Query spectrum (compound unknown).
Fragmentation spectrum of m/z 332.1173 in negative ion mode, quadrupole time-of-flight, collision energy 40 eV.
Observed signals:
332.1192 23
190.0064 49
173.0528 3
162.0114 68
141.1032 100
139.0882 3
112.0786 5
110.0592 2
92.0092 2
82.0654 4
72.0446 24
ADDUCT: [M-H]-
NEUTRAL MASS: 333.1244
PRECURSOR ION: C17H19ClN3O2-
FRAGMENTS: 190.0064 C10H5ClNO-, 162.0114 C9H5ClN-, 141.1032 C7H13N2O-, 112.0786 C6H10NO-, 72.0446 C3H6NO-
FORMULA: C17H20ClN3O2
RDBE: 9
GROUPS: amide, benzene ring, indole, piperidine, aryl chloride
SMILES: CNC(=O)C1CCCN(C(=O)Cc2c[nH]c3cc(Cl)ccc23)C1
